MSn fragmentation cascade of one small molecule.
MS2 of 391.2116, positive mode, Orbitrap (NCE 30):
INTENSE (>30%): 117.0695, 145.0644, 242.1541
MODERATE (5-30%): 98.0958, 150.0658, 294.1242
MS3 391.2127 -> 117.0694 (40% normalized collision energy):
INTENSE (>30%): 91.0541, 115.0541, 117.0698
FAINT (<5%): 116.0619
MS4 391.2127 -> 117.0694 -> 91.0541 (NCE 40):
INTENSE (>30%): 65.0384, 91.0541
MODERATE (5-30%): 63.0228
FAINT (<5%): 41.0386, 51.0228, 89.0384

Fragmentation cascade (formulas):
C23H27N4O2+ -(C14H18N4O2)-> C9H9+ -(C2H2)-> C7H7+
Q: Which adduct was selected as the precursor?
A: [M+H]+
Q: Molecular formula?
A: C23H26N4O2
Q: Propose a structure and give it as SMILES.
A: c1(OCC2CCN(C(=O)C3(c4ccccc4)CC3)CC2)ccc2nc(C)cn2n1
